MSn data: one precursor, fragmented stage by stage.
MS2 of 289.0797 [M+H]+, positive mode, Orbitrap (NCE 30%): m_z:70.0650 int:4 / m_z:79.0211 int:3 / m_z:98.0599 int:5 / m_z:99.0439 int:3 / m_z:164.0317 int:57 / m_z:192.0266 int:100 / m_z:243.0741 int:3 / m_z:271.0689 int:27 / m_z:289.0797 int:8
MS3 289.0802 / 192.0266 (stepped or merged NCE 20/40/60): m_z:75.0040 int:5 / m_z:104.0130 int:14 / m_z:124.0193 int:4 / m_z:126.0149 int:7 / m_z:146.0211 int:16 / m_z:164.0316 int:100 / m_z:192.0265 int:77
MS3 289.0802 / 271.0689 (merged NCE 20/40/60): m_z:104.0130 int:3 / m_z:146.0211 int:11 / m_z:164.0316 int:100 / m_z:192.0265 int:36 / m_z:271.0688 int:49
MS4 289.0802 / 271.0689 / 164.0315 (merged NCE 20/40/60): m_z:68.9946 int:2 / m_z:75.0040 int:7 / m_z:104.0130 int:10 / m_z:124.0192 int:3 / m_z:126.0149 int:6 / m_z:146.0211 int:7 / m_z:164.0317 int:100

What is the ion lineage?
C12H12F3N2O3+, minus H2O gives C12H10F3N2O2+
Q: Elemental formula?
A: C12H11F3N2O3
Q: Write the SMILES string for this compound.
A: C1(C(=O)O)CCN(C(=O)c2ccc(C(F)(F)F)cn2)C1
